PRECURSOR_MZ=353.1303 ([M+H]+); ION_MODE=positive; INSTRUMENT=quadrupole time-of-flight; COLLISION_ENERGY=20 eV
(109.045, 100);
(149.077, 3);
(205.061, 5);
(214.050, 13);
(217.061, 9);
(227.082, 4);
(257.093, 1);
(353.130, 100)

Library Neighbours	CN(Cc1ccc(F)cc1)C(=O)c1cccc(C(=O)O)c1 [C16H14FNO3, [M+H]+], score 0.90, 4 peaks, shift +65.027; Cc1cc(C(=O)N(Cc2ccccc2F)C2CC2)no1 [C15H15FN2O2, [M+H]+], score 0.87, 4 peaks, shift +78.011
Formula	C20H17FN2O3
Precursor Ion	C20H18FN2O3+
Smiles	C=CCN1C(=O)c2ccc(C(=O)N(C)Cc3ccccc3F)cc2C1=O
